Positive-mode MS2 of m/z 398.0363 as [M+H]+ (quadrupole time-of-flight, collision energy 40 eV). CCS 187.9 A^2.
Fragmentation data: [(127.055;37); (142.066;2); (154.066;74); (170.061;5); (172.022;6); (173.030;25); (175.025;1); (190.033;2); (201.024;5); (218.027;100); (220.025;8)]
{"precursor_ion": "C19H13ClN3O3S+", "formula": "C19H12ClN3O3S", "groups": "aniline nitrogen; sulfonamide; benzene ring; aryl chloride", "smiles": "O=S1(=O)c2cccc3cccc(c23)N1Cc1nc(-c2ccc(Cl)cc2)no1"}
